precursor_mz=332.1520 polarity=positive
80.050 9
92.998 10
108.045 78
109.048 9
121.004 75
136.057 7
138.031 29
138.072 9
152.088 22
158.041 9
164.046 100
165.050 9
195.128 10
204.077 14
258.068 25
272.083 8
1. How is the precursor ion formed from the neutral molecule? [M+H]+
2. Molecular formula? C16H18FN5O2
3. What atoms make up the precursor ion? C16H19FN5O2+
4. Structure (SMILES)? CC1CN(c2cccc(F)c2)CCN1C(=O)c1cc(C(N)=O)[nH]n1
5. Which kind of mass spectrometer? Bruker timsTOF Pro 2
6. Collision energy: 40 eV
7. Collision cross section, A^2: 182.7
